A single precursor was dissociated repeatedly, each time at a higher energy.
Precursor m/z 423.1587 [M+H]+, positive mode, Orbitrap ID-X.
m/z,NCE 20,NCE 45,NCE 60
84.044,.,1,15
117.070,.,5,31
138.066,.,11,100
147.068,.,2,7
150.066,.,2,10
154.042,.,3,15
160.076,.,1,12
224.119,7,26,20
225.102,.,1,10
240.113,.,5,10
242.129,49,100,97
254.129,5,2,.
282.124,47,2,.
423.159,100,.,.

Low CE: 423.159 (C23H24ClN4O2+) most intense. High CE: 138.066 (C6H8N3O+) most intense.
Can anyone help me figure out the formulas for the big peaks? 282.124 C16H16N3O2+, 242.129 C14H16N3O+, 240.113 C14H14N3O+, 224.119 C14H14N3+, 154.042 C8H9ClN+, 138.066 C6H8N3O+, 117.070 C9H9+
State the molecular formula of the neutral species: C23H23ClN4O2
Connectivity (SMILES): Cc1ccc(NC(=O)COc2cc(C)nc(N3CCc4ccccc4C3)n2)c(Cl)c1
